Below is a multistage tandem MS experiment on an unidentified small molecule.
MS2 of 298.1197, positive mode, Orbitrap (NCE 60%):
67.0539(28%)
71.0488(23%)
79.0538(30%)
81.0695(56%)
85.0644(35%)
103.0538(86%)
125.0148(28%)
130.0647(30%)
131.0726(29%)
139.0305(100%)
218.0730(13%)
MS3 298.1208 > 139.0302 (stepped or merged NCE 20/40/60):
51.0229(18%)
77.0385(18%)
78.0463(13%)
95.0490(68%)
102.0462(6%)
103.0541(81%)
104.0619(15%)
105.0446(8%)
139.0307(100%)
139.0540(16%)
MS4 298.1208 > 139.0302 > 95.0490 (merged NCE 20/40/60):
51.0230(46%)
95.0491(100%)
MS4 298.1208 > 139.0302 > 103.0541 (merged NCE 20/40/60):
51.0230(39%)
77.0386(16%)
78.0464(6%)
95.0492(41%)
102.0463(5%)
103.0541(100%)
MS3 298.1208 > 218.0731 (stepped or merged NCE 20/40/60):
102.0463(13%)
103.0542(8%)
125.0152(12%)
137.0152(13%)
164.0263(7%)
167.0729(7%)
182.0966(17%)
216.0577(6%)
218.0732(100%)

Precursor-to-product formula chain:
C15H21ClNO3+ -(C7H13NO3)-> C8H8Cl+ -(ClH)-> C8H7+
C15H21ClNO3+ -(C2H8O3)-> C13H13ClN+
1. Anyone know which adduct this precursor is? [M+H]+
2. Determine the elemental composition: C15H20ClNO3
3. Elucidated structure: O=C(O)CC1CCN(CC(O)c2cccc(Cl)c2)CC1
